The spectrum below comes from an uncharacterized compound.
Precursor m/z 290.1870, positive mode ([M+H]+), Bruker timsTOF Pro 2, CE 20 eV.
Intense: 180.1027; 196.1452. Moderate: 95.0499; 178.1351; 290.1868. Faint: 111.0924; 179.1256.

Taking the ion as [M+H]+, the neutral mass is 290.1870 - 1.0073 = 289.1797 Da.
Searched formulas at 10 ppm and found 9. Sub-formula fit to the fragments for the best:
C9H23N9S 0.0 ppm, 90%
C16H23N3O2 +2.4 ppm, 98%
C14H28NO3P -3.3 ppm, 71%
C11H24ClN7 +5.4 ppm, 90%
C9H20FN9O +7.7 ppm, 100%
Fragment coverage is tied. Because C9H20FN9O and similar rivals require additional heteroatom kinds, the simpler C16H23N3O2 is chosen (+2.4 ppm; RDBE 7).
Top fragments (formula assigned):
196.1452 C10H18N3O+, loss of C6H6O
180.1027 C10H14NO2+, loss of C6H10N2
178.1351 C10H16N3+, loss of C6H8O2
111.0924 C6H11N2+, loss of C10H13NO2
95.0499 C6H7O+, loss of C10H17N3O
Explained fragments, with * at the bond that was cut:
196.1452 *NC1CCOC1c1c(C)nn(C)c1C
180.1027 *C1OCCC1NC(=O)C=C1CCC1
111.0924 *c1c(C)nn(C)c1C
95.0499 *C(=O)C=C1CCC1
Identified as Cc1nn(C)c(C)c1C1OCCC1NC(=O)C=C1CCC1 (molecular formula C16H23N3O2).
